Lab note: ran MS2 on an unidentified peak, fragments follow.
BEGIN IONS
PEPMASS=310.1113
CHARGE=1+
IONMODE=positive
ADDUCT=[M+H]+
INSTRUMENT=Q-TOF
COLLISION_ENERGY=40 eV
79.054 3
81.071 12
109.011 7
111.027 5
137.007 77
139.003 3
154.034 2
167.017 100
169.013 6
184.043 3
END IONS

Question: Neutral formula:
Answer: C15H19NO4S
Question: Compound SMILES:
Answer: O=C(NC1CCC(C(=O)O)CC1)c1cc2c(s1)CCOC2
Question: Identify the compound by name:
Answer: 4-{4H,6H,7H-thieno[3,2-c]pyran-2-amido}cyclohexane-1-carboxylic acid
